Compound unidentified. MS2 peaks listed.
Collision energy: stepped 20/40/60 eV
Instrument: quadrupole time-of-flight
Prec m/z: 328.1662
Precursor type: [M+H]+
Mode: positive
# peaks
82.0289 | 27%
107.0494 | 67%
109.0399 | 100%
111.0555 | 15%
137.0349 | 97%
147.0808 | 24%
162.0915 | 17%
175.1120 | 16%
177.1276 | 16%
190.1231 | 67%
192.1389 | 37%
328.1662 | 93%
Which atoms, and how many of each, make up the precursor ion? C18H22N3O3+
Give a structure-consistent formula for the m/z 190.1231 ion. C12H16NO+
Candidate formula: C18H21N3O3
Identify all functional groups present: amide; benzene ring; pyrrolidine; pyrimidine
Proposed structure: CCOc1ccc(C2CCCN2C(=O)Cn2cccnc2=O)cc1
